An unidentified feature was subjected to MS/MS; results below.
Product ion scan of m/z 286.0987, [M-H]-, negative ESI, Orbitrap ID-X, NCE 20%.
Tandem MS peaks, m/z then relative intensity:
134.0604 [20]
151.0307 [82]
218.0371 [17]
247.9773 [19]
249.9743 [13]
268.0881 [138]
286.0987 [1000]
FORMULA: C15H14FN3O2
SMILES: CC(=O)Nc1ccc(C(=O)Nc2ccc(F)cc2N)cc1
